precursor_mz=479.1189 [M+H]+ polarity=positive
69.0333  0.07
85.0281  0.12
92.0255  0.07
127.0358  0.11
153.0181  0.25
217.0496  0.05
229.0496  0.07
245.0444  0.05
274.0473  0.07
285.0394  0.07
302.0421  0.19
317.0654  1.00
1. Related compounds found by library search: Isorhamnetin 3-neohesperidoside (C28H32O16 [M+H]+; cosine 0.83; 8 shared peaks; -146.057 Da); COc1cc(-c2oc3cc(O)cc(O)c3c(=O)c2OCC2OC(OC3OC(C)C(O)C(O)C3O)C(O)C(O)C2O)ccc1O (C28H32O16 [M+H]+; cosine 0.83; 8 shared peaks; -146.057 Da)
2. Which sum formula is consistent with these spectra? C22H22O12
3. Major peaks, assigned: 317.0654 C16H13O7+; 302.0421 C15H10O7+; 285.0394 C15H9O6+; 274.0473 C14H10O6+; 153.0181 C7H5O4+; 92.0255 C6H4O+; 85.0281 C4H5O2+; 69.0333 C4H5O+
4. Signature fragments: 153.0181 = flavonoid A-ring RDA ion (1,3A+)
5. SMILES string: OC1C(O)C(CO)OC(Oc2c(-c3ccc(O)c(OC)c3)oc3cc(O)cc(O)c3c2=O)C1O
6. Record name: isorhamnetin-3-O-glucoside
7. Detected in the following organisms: Ginkgo biloba, Brassica rapa and others
8. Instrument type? Orbitrap ID-X, MSn scans merged into one pseudo-MS2
9. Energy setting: stepped or merged NCE 15/20/40/60
